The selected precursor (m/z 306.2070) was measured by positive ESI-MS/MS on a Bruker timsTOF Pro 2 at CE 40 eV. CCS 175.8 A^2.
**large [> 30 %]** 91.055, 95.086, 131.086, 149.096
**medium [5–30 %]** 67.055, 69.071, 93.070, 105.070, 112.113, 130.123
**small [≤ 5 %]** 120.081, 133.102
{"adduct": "[M+H]+", "candidate_formulas": "C18H27NO3 (+2.1 ppm), C16H29F2NS (+2.8 ppm), C11H24FN7O2 (+7.1 ppm), C15H31NO3S (-9.0 ppm), C13H25F2N5O (-9.8 ppm); 10 CHNOPSFCl formulas within 10 ppm", "formula": "C18H27NO3", "fragments": "149.096 C10H13O+; 131.086 C10H11+; 130.123 C7H16NO+; 95.086 C7H11+; 91.055 C7H7+", "diagnostic_ions": "91.055 = benzyl/tropylium", "groups": "amide; alcohol; benzene ring", "smiles": "CC(c1ccccc1)C(C)(O)C(=O)NCC1CCC(C)(C)O1"}
